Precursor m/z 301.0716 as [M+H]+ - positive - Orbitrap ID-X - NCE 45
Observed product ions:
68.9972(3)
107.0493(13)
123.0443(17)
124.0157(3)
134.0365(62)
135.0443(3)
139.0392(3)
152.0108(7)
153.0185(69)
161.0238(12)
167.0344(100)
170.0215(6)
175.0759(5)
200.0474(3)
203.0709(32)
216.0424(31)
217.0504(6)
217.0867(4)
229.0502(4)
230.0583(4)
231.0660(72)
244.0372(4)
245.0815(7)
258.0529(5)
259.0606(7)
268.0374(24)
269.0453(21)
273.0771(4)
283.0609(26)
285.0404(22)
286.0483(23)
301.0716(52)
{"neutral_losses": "H2O (water) to 283.0609", "formula": "C16H12O6", "rdbe": "11", "np_class": "Shikimates and Phenylpropanoids / Isoflavonoids / Isoflavones", "smiles": "COc1cc(O)cc2occ(-c3ccc(O)cc3O)c(=O)c12", "name": "Barpisoflavone A", "reported_from": "Phaseolus coccineus, Lupinus luteus"}
